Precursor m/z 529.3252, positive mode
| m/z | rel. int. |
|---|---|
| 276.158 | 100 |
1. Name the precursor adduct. [2M+Na]+
2. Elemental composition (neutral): C14H23NO3
3. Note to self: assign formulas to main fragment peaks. 276.158 C14H23NNaO3+
4. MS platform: Bruker timsTOF Pro 2
5. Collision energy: stepped 20/40/60 eV
6. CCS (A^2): 232.5
